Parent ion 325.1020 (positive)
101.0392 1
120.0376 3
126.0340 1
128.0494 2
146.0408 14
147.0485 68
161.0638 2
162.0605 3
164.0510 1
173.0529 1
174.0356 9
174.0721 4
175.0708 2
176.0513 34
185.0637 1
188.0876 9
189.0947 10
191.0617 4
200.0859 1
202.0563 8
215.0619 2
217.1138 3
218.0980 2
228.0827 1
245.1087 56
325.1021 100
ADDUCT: [M+H]+
FORMULA: C15H17FN2O3S
FRAGMENTS: 245.1087 C14H14FN2O+; 191.0617 C10H8FN2O+; 176.0513 C10H7FNO+; 174.0356 C10H5FNO+; 146.0408 C9H5FN+
GROUPS: amide, sulfone, benzene ring, pyridine, aryl fluoride
SMILES: c1c(C(=O)NCC(C)(C)S(C)(=O)=O)cnc2ccc(F)cc12
INSTRUMENT: Bruker timsTOF Pro 2
COLLISION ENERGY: 20/40/60 eV combined
CCS: 176.3
